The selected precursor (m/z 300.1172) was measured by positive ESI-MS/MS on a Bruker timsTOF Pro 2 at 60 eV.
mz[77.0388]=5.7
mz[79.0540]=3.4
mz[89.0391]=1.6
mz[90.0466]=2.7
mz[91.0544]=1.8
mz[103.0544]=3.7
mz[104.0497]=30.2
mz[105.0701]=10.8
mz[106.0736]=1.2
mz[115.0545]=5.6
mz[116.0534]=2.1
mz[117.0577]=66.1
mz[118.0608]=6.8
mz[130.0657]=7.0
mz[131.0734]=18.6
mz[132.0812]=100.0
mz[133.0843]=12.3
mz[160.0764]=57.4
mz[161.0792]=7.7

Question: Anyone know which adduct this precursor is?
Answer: [M+H]+
Question: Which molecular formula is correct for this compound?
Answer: C16H17N3OS
Question: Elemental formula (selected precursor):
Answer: C16H18N3OS+
Question: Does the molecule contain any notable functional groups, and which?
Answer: amide, aniline nitrogen, benzene ring, thiazole
Question: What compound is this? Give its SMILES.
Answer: N(C(=O)c1ccc2c(c1)CCCN2)c1nc(C2CC2)cs1
